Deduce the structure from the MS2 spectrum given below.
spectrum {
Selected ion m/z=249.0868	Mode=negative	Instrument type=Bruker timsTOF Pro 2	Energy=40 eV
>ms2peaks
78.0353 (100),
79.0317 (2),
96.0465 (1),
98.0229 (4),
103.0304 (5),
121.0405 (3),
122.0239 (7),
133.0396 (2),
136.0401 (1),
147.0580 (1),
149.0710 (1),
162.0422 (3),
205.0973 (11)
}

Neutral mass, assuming [M-H]-: 249.0868 + 1.0073 = 250.0941 Da.
Even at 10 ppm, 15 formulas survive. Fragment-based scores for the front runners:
C7H15ClN6O2 -1.7 ppm, 91%
C10H13F3N2O2 +4.7 ppm, 88%
C12H14N2O4 -5.1 ppm, 98%
C8H10N8O2 +5.6 ppm, 90%
C12H14N2O4 accounts for the largest share of fragment intensity and is selected (-5.1 ppm, RDBE 7).
Fragment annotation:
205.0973 C11H13N2O2-, loss of carbon dioxide (CO2)
122.0239 C6H4NO2-, loss of C6H9NO2
103.0304 C6H3N2-, loss of C6H10O4
98.0229 C4H4NO2-, loss of C8H9NO2
78.0353 C5H4N-, loss of C7H9NO4
Correct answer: CC1(NC(=O)c2ccnc(C(=O)O)c2)CCOC1 with formula C12H14N2O4
